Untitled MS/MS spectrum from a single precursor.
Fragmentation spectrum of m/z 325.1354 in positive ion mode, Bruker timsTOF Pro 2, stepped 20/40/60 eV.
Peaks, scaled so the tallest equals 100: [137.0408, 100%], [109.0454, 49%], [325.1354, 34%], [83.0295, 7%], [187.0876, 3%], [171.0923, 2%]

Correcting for [M+H]+, the parent compound comes out at 325.1354 - 1.0073 = 324.1281 Da.
Of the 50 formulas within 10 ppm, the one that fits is C19H17FN2O2 (+2.2 ppm, RDBE 12).
Reading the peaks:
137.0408 C8H6FO+, loss of C11H12N2O
109.0454 C7H6F+, loss of C12H12N2O2
Structure: O=C(c1ccc(CF)cc1)N1CCC2(C1)C(=O)Nc1ccccc12 (C19H17FN2O2).
